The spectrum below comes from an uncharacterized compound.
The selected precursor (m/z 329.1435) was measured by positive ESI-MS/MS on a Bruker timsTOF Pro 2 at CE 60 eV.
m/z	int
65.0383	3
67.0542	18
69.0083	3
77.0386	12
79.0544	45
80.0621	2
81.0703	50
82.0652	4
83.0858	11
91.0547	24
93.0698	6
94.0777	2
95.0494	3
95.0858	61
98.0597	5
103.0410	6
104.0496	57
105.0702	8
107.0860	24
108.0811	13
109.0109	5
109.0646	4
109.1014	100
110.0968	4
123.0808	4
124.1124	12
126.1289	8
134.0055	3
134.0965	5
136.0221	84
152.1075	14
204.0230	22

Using [M+H]+, the arithmetic 329.1435 - 1.0073 gives 328.1362 Da for M.
A 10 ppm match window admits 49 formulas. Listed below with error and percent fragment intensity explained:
C17H20N4OS +1.3 ppm, 98%
C14H21FN4O2S -2.1 ppm, 94%
C15H25N2O2PS -3.7 ppm, 94%
C16H25ClN2OS -4.2 ppm, 94%
Formula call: C17H20N4OS | +1.3 ppm | RDBE 10
Fragment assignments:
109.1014 C8H13+, loss of C9H8N4OS
104.0496 C7H6N+, loss of C10H15N3OS
95.0858 C7H11+, loss of C10H10N4OS
81.0703 C6H9+, loss of C11H12N4OS
79.0544 C6H7+, loss of C11H14N4OS
Substructures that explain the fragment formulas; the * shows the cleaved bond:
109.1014 *CC1CCCCC1C*
81.0703 *C1CCCCC1*
79.0544 *c1ccccc1
Here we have N-(3-phenyl-1,2,4-thiadiazol-5-yl)-octahydro-1H-isoindole-2-carboxamide, C17H20N4OS, whose SMILES is O=C(Nc1nc(-c2ccccc2)ns1)N1CC2CCCCC2C1.
